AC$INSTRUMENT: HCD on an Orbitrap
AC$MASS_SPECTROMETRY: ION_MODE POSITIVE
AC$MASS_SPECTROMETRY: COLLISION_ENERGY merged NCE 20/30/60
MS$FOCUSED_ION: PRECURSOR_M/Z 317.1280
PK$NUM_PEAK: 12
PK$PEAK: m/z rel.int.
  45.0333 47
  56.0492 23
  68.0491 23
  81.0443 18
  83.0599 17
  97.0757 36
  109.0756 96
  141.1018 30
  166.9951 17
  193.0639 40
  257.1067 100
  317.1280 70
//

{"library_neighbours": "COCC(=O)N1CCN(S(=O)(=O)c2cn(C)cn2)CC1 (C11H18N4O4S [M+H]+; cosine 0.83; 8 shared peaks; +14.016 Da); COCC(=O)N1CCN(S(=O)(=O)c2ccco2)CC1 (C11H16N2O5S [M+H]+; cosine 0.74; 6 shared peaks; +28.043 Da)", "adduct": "[M+H]+", "neutral_mass": "316.1205", "formula": "C12H20N4O4S", "fragments": "257.1067 C10H17N4O2S+; 193.0639 C6H13N2O3S+; 141.1018 C7H13N2O+; 109.0756 C6H9N2+; 97.0757 C5H9N2+; 68.0491 C4H6N+; 56.0492 C3H6N+; 45.0333 C2H5O+", "smiles": "C1CN(S(=O)(=O)c2c(C)cnn2C)CCN1C(=O)COC"}
